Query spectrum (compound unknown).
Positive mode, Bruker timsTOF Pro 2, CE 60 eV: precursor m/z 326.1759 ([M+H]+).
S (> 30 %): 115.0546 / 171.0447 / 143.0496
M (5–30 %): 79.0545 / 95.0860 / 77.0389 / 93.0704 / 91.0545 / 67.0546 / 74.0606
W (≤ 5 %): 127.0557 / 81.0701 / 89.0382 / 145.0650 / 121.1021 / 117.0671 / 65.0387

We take [M+H]+, so the intact neutral weighs 326.1759 - 1.0073 = 325.1686 Da.
Even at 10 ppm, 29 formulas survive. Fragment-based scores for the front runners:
C13H23N7OS +0.4 ppm, 77%
C20H23NO3 +2.6 ppm, 98%
C14H24N5O2P +5.7 ppm, 78%
C13H20FN7O2 +7.3 ppm, 78%
C15H21F2N5O -8.6 ppm, 78%
Going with C20H23NO3 here - most fragments fit it, +2.6 ppm off, RDBE 10.
Annotated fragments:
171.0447 C11H7O2+, loss of C9H17NO
143.0496 C10H7O+, loss of C10H17NO2
115.0546 C9H7+, loss of C11H17NO3
95.0860 C7H11+, loss of C13H13NO3
93.0704 C7H9+, loss of C13H15NO3
79.0545 C6H7+, loss of C14H17NO3
77.0389 C6H5+, loss of C14H19NO3; phenyl
Rough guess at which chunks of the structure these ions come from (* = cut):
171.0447 *C(=O)c1ccc2ccccc2c1O
143.0496 *c1ccc2ccccc2c1O
79.0545 *CC1(*)CCCC1
The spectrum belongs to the C20H23NO3 compound O=C(NC1CCOC2(CCCC2)C1)c1ccc2ccccc2c1O.
